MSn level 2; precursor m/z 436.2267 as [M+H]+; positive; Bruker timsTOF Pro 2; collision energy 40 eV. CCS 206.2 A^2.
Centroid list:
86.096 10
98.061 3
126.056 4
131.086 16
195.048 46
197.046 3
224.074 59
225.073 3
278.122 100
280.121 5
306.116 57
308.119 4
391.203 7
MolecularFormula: C22H33N3O4S. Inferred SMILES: CC(C)(C)C(NC(=O)C1CCN(S(=O)(=O)c2ccc3c(c2)CCCC3)CC1)C(N)=O.
